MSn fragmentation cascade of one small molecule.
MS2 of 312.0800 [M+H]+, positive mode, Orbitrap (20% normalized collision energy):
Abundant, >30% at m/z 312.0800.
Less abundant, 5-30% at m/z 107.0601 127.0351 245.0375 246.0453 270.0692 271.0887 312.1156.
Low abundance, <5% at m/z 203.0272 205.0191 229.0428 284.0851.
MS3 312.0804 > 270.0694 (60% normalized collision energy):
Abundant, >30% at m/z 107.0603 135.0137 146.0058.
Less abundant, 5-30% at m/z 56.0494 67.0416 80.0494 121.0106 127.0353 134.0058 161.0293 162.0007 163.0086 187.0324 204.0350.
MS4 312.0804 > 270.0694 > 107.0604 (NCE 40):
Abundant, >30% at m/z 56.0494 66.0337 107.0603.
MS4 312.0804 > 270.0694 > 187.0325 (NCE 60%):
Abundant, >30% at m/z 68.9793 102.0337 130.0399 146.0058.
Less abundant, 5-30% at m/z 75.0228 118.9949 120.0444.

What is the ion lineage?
C16H14N3O2S+ -(C2H2O)-> C14H12N3OS+ -(C4H5NO)-> C10H7N2S+
{"formula": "C16H13N3O2S", "smiles": "Cc1ccc(-c2csc3nc(C)n(-n4cccc4)c(=O)c23)o1"}
